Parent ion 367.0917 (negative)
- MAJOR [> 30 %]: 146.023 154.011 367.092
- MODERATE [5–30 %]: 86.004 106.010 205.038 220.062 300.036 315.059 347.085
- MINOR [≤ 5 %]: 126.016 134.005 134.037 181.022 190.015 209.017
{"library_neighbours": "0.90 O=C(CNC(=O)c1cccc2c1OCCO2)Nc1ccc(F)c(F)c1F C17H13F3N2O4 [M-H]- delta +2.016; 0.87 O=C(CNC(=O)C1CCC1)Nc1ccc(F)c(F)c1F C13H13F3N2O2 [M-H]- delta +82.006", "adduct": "[M-H]-", "neutral_mass": "368.0984", "formula": "C17H15F3N2O4", "fragments": "347.085 C17H13F2N2O4-, 220.062 C11H10NO4-, 205.038 C10H7NO4-, 154.011 C7H2F2NO-, 146.023 C6H3F3N-, 134.037 C8H6O2-, 134.005 C7HFNO-, 106.010 C6HFN-", "smiles": "C(=O)(CNC(=O)c1cc(OC)ccc1OC)Nc1ccc(F)c(F)c1F", "instrument": "Bruker timsTOF Pro 2", "collision_energy": "stepped 20/40/60 eV", "ccs": "183.5"}
